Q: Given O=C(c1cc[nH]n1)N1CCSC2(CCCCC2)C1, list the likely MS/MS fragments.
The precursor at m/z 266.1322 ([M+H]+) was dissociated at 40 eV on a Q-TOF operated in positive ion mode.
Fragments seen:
93.0708 5 C7H9+
94.0410 5 C4H4N3+
95.0248 100 C4H3N2O+
95.0864 22 C7H11+
112.0515 8 C4H6N3O+
138.0669 4 C6H8N3O+
154.0438 3 C6H8N3S+
155.0281 3 C6H7N2OS+
